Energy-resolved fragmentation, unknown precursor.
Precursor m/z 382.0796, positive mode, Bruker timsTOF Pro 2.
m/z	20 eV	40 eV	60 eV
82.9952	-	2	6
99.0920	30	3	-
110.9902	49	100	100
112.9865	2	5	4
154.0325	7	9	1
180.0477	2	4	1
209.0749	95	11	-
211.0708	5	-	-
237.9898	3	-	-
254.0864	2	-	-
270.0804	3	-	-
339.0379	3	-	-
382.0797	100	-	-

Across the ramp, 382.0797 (C17H18ClFN3O2S+) is the base peak at the low end and 110.9902 (C5H3OS+) at the high end.
Question: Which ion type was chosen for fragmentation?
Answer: [M+H]+
Question: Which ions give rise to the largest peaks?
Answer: 110.9902 C5H3OS+, 99.0920 C5H11N2+
Question: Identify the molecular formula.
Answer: C17H17ClFN3O2S
Question: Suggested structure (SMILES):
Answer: O=C(CN1CCN(C(=O)c2cccs2)CC1)Nc1cc(Cl)ccc1F
